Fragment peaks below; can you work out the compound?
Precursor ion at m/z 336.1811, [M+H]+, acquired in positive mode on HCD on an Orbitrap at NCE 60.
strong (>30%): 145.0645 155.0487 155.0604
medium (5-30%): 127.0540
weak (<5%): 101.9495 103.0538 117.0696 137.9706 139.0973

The [M+H]+ assignment implies a neutral mass of 336.1811 - 1.0073 = 335.1738 Da.
13 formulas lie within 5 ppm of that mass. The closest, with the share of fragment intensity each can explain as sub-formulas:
C19H29NS2 -0.9 ppm, 6%
C18H25NO5 +1.6 ppm, 45%
C19H21N5O -2.3 ppm, 99%
C11H23ClFN9 -3.2 ppm, 78%
With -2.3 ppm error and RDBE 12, C19H21N5O fits the fragments better than the alternatives.
So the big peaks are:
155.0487 C11H7O+, loss of C8H15N5
127.0540 C10H7+, loss of C9H15N5O
Portions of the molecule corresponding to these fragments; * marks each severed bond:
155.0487 *C(=O)c1cccc2ccccc12
127.0540 *c1cccc2ccccc12
Structure: Cc1nnc(N2CCN(C(=O)c3cccc4ccccc34)CC2)n1C (C19H21N5O).
